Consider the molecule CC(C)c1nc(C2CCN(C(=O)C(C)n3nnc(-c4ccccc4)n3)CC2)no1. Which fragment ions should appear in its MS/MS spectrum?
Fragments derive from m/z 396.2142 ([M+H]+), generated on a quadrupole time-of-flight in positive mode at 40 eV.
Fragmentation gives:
82.0652 (19, C5H8N+), 92.0496 (8, C6H6N+), 104.0496 (24), 109.0761 (52, C6H9N2+), 124.0872 (19, C6H10N3+), 126.1029 (27, C6H12N3+), 152.0825 (100, C7H10N3O+), 179.1184 (29, C10H15N2O+), 180.1155 (11), 196.1449 (12, C10H18N3O+), 222.1346 (97), 265.1665 (25)
